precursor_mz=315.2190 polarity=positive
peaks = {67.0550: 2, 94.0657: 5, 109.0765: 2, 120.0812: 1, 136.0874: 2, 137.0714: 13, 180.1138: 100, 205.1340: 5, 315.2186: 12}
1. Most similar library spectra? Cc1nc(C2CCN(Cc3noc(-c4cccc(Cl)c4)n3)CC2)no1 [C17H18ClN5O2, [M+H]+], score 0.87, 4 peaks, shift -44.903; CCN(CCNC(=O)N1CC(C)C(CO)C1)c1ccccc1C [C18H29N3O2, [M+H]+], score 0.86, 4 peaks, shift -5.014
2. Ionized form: [M+H]+
3. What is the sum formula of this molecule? C18H26N4O
4. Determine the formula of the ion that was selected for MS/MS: C18H27N4O+
5. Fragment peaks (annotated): 205.1340 C12H17N2O+; 180.1138 C9H14N3O+; 137.0714 C7H9N2O+; 94.0657 C6H8N+
6. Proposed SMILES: CCN(CCNC(=O)N1CCC(C#N)CC1)c1ccccc1C
7. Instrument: Bruker timsTOF Pro 2
8. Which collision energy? 20/40/60 eV combined
9. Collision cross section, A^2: 176.1
